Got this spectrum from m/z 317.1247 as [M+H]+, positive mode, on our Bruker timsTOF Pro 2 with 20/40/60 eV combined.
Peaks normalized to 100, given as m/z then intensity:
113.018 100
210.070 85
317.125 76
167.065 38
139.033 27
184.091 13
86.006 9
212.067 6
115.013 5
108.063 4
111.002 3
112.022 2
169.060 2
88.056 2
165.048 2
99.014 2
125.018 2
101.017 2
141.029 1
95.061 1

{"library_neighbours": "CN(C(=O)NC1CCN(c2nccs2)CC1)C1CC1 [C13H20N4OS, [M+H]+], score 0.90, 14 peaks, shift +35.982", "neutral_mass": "316.1169", "formula": "C13H18F2N4OS", "smiles": "FC1(F)CC(NC(=O)NC2CCN(c3nccs3)CC2)C1"}
